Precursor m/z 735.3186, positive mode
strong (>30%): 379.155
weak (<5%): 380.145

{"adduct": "[2M+Na]+", "formula": "C19H21FN4O2", "fragments": "379.155 C19H21FN4NaO2+", "instrument": "Bruker timsTOF Pro 2", "collision_energy": "stepped 20/40/60 eV"}
